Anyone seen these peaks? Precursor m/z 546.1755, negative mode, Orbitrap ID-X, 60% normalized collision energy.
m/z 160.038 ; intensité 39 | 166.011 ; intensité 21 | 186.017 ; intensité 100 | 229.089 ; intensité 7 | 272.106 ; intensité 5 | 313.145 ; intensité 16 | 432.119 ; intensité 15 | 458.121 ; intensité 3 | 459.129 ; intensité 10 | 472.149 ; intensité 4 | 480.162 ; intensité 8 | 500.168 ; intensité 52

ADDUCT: [M+HCOO]-
CANDIDATE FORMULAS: C28H22F3N5O (-0.7 ppm), C22H32FN3O5S2 (+1.1 ppm), C16H25F5N9O2P (-3.2 ppm), C17H32F4NO9P (+4.4 ppm), C23H33Cl2N3O5 (-4.8 ppm); 162 CHNOPSFCl formulas within 5 ppm
FORMULA: C28H22F3N5O
FRAGMENTS: 500.168 C28H21F3N5O-; 313.145 C20H17N4-; 186.017 C8H3F3NO-; 166.011 C8H2F2NO-; 160.038 C7H5F3N-
NEUTRAL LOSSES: CH2O2 (formic acid from the adduct) to 500.168
SMILES: Cc1ccc(C(=O)Nc2cccc(C(F)(F)F)c2)cc1-c1ccc2c(-c3cnn(C4CC4)c3)n[nH]c2c1
NAME: FGFR1/DDR2 inhibitor 1
